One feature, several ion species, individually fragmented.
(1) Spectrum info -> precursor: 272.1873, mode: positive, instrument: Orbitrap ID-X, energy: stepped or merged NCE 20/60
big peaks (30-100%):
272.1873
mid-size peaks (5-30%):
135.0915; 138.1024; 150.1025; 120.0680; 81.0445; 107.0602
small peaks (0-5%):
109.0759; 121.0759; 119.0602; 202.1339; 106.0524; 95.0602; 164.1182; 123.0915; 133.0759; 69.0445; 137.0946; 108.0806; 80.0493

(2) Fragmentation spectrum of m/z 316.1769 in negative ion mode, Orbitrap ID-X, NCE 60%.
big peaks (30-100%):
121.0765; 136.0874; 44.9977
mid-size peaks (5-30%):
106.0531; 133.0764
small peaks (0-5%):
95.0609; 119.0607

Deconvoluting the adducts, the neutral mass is 271.1800 from 272.1873 as [M+H]+; 271.1787 from 316.1769 as [M+HCOO]-.
- Give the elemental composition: C15H21N5
- Which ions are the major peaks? from the [M+H]+ precursor, 150.1025 C8H12N3+, 138.1024 C7H12N3+, 135.0915 C8H11N2+, 120.0680 C7H8N2+, 81.0445 C4H5N2+
- Structure, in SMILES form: Cc1nc(CC)cc(N2CCC(c3ncc[nH]3)CC2)n1
- Proper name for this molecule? 4-ethyl-6-[4-(1H-imidazol-2-yl)piperidin-1-yl]-2-methylpyrimidine
